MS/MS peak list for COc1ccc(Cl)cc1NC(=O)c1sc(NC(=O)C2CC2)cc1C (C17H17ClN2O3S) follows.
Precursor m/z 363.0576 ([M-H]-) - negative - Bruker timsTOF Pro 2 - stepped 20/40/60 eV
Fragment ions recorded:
strong (>30%): 167.9860 180.0490 363.0578
medium (5-30%): 111.0150 140.9991
weak (<5%): 132.0090
Collision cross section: 190.3
